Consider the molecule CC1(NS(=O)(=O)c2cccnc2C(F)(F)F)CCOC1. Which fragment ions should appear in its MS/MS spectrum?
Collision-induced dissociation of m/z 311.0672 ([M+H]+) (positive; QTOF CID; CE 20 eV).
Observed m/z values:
S 30-100%	227.0103 [C6H6F3N2O2S+] 311.0677 [C11H14F3N2O3S+]
M 5-30%	85.0655 [C5H9O+] 186.9976 [C6H4FN2O2S+]
